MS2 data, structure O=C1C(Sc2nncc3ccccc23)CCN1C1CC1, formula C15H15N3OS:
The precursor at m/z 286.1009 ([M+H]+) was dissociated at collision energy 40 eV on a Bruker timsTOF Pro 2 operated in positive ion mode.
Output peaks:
{"peaks": [[70.0652,0.09],[70.9948,0.08],[73.0106,0.07],[96.0810,0.10],[117.0577,0.18],[129.0452,0.13],[131.0609,0.26],[156.0483,0.09],[162.0244,0.06],[163.0330,0.53],[168.0688,0.41],[170.0827,0.07],[171.0561,0.10],[201.0488,1.00],[203.0489,0.09],[229.0437,0.57]]}
